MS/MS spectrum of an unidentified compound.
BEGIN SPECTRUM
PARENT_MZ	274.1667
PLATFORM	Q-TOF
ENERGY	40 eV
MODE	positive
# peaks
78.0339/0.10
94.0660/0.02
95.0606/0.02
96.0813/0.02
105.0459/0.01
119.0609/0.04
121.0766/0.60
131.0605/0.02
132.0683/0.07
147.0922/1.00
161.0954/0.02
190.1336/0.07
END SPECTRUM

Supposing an [M+H]+ ion, M works out to 274.1667 - 1.0073 = 273.1594 Da.
Neutral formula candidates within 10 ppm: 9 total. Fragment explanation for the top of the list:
C14H19N5O +1.7 ppm, 99%
C11H20FN5O2 -2.5 ppm, 42%
C12H24N3O2P -4.4 ppm, 42%
Of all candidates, C14H19N5O explains the product ions best (+1.7 ppm, RDBE 8).
Going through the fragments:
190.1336 C11H16N3+, loss of C3H4N2O
147.0922 C9H11N2+, loss of C5H9N3O
132.0683 C8H8N2+, loss of C6H12N3O
121.0766 C7H9N2+, loss of C7H11N3O
119.0609 C7H7N2+, loss of C7H13N3O
78.0339 C5H4N+, loss of C9H16N4O
Portions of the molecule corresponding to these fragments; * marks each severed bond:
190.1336 *C(C)N1CCN(c2ccccn2)CC1
147.0922 *CCN(CC*)c1ccccn1
78.0339 *c1ccccn1
What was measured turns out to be Cc1noc(C(C)N2CCN(c3ccccn3)CC2)n1, i.e. C14H19N5O.
